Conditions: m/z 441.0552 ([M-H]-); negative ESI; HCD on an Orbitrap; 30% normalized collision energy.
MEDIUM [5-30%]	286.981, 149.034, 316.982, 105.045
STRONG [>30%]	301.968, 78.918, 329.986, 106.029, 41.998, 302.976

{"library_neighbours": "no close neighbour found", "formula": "C20H19BrN4O3", "groups": "amide, benzene ring, pyridine, aryl bromide", "smiles": "O=C(Cn1cc(-c2nc(-c3cccc(Br)c3)no2)ccc1=O)NC1CCCC1"}
